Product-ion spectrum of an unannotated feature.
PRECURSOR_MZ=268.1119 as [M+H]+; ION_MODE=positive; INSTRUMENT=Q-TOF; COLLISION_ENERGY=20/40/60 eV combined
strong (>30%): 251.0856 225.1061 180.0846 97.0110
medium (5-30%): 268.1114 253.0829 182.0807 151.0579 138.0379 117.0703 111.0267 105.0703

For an [M+H]+ ion, the uncharged species has mass 268.1119 - 1.0073 = 267.1046 Da.
At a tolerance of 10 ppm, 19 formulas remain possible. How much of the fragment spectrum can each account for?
C12H17N3O2S +1.8 ppm, 97%
C9H18FN3O3S -2.5 ppm, 83%
C9H15F2N3O4 +5.8 ppm, 65%
Fragment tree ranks C12H17N3O2S first (+1.8 ppm, RDBE 6).
What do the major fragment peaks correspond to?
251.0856 C12H15N2O2S+, loss of ammonia (H3N)
225.1061 C11H17N2OS+, loss of isocyanic acid (CHNO)
180.0846 C10H14NS+, loss of C2H4N2O2
151.0579 C9H11S+, loss of C3H7N3O2
138.0379 C7H8NS+, loss of C5H10N2O2
111.0267 C6H7S+, loss of C6H11N3O2
97.0110 C5H5S+, loss of C7H13N3O2
Parts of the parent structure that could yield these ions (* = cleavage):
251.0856 *C(=O)NC(=O)CN1CC(c2ccsc2)CC1C
225.1061 *NC(=O)CN1CC(c2ccsc2)CC1C
180.0846 *CN1CC(c2ccsc2)CC1C
151.0579 *CC(CC(*)C)c1ccsc1
The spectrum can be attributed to {2-[2-methyl-4-(thiophen-3-yl)pyrrolidin-1-yl]acetyl}urea, C12H17N3O2S, CC1CC(c2ccsc2)CN1CC(=O)NC(N)=O.
